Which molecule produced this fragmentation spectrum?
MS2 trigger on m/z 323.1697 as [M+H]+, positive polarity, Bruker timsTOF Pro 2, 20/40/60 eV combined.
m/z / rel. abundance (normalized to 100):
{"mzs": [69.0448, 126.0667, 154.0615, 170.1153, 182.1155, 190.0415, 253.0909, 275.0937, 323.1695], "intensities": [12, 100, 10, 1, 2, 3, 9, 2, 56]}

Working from [M+H]+: M = 323.1697 - 1.0073 = 322.1624 Da.
Elemental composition C13H21F3N4O2 (+2.4 ppm, RDBE 4), picked from 29 formulas within 10 ppm.
Fragment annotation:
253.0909 C8H12F3N4O2+, loss of C5H10
154.0615 C6H8N3O2+, loss of C7H14F3N
126.0667 C5H8N3O+, loss of C8H14F3NO
So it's Cc1nn(CC(=O)N(CC(C)(C)C)CC(F)(F)F)c(=O)n1C, which fits C13H21F3N4O2.
